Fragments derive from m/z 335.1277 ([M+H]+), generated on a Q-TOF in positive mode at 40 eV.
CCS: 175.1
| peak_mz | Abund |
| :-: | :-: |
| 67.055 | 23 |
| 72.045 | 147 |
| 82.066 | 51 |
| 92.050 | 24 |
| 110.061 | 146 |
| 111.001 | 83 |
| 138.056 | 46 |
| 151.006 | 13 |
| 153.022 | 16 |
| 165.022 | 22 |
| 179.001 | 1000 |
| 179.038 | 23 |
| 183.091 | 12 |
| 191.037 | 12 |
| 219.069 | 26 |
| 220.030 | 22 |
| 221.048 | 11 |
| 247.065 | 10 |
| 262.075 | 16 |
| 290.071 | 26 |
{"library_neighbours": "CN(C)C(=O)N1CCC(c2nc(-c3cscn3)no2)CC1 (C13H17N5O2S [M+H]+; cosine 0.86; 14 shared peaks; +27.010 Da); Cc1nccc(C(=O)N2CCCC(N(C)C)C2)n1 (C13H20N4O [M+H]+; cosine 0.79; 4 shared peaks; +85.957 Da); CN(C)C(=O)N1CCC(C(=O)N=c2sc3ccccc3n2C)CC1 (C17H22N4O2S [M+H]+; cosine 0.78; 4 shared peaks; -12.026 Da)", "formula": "C16H19ClN4O2", "precursor_ion": "C16H20ClN4O2+", "fragments": "179.001 C8H4ClN2O+, 111.001 C6H4Cl+, 110.061 C6H8NO+, 82.066 C5H8N+, 72.045 C3H6NO+", "smiles": "CN(C)C(=O)N1CCC(c2nc(-c3cccc(Cl)c3)no2)CC1", "name": "4-[3-(3-chlorophenyl)-1,2,4-oxadiazol-5-yl]-N,N-dimethylpiperidine-1-carboxamide"}
